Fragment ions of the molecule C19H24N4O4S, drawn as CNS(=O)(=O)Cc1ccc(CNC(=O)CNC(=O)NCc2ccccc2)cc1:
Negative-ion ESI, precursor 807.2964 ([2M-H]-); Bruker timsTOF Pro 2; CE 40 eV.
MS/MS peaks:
296.071:1.00;403.145:0.96;270.091:0.52;189.067:0.29;93.997:0.12;175.091:0.08;175.087:0.02;118.066:0.02
CCS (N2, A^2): 265.9
